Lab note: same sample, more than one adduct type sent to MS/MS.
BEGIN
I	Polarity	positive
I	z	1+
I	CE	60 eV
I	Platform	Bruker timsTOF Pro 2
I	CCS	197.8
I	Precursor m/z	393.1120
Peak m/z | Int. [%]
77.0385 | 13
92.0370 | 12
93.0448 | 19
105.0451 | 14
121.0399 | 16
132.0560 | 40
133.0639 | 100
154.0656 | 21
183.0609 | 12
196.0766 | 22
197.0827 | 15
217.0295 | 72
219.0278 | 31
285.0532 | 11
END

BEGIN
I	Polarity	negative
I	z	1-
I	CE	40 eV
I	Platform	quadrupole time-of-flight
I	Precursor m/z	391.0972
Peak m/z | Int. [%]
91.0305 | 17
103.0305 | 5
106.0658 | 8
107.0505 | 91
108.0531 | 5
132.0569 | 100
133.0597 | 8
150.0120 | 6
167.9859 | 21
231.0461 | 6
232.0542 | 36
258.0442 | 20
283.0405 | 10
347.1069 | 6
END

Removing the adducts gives 392.1047 from 393.1120 as [M+H]+; 392.1045 from 391.0972 as [M-H]-.
1. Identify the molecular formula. C21H17ClN4O2
2. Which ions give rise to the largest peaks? from the [M+H]+ precursor, 285.0532 C14H10ClN4O+, 196.0766 C13H10NO+, 132.0560 C7H6N3+, 77.0385 C6H5+
3. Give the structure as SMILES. Cc1ccc(Oc2ccc(Cl)cc2NC(=O)c2ccc3nnc(C)n3c2)cc1
